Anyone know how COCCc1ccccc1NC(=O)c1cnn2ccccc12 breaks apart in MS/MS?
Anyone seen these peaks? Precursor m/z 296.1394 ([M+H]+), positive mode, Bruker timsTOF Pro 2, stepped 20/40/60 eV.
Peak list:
+++ [above 30% of base peak]: 145.0413
++ [5-30%]: 117.0457 90.0346
